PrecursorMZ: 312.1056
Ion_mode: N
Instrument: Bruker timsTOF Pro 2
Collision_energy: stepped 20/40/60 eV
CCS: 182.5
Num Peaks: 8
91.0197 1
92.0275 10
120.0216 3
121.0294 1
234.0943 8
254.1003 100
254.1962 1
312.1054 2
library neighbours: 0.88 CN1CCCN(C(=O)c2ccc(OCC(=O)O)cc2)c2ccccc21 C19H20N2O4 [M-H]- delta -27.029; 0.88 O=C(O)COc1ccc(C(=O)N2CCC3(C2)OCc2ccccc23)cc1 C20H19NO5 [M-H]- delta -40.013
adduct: [M-H]-
candidate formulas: C15H17F2NO4 (+1.0 ppm), C11H22ClFN3O2P (+2.1 ppm), C18H16FNO3 (+4.6 ppm), C13H17ClFN5O (+7.4 ppm); 41 CHNOPSFCl formulas within 10 ppm
formula: C15H17F2NO4
fragments: 254.1003 C13H14F2NO2-; 120.0216 C7H4O2-
smiles: O(CC(=O)O)c1ccc(C(=O)N2CCC(C(F)F)CC2)cc1
